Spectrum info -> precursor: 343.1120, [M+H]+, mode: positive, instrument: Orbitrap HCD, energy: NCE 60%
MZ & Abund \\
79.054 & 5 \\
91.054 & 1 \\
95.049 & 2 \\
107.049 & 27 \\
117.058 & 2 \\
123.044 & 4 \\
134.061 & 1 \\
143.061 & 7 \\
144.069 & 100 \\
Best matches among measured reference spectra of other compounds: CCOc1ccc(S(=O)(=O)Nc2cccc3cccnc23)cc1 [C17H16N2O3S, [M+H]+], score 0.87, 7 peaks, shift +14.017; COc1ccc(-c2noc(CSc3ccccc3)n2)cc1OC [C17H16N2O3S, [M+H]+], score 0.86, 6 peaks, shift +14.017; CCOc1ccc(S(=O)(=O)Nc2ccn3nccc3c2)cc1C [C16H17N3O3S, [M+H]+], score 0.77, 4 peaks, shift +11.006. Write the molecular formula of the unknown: C18H18N2O3S. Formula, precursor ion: C18H19N2O3S+. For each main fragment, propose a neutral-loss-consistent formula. 144.069 C9H8N2+; 143.061 C9H7N2+; 107.049 C7H7O+. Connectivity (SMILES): CCOc1cc(C)ccc1S(=O)(=O)Nc1cccc2cccnc12.
